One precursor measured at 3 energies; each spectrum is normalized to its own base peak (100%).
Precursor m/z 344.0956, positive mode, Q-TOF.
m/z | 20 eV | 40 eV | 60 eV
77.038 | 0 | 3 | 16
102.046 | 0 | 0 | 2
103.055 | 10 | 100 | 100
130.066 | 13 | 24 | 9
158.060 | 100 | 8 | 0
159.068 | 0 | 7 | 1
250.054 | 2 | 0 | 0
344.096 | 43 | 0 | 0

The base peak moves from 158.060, C10H8NO+, at the lowest energy to 103.055, C8H7+, at the highest.
Q: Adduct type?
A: [M+H]+
Q: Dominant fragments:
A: 158.060 C10H8NO+; 130.066 C9H8N+; 103.055 C8H7+; 77.038 C6H5+
Q: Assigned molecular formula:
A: C18H17NO4S
Q: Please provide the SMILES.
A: O=S(=O)(CCOc1ccccc1)Cc1coc(-c2ccccc2)n1
